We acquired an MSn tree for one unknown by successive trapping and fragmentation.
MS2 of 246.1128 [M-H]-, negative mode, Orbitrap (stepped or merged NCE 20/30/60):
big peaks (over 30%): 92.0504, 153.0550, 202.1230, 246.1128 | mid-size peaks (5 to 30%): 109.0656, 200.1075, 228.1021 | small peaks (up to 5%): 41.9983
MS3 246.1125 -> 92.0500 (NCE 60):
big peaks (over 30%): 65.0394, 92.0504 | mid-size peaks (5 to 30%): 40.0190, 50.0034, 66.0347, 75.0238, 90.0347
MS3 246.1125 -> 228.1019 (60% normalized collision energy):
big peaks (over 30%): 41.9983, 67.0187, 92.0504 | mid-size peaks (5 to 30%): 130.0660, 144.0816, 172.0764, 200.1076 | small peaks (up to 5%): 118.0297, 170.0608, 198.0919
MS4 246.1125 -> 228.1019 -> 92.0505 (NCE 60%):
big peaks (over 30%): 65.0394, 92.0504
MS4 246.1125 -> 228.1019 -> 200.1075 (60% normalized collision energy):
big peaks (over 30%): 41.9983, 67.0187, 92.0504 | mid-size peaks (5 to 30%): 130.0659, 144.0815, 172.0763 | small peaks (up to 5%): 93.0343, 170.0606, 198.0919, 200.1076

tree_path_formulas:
C14H16NO3- -(C8H10O3)-> C6H6N-
C14H16NO3- -(H2O)-> C14H14NO2- -(C8H8O2)-> C6H6N-
C14H16NO3- -(H2O)-> C14H14NO2- -(CO)-> C13H14NO-
formula: C14H17NO3
smiles: c1(NC(=O)C2CCCCC2C(=O)O)ccccc1
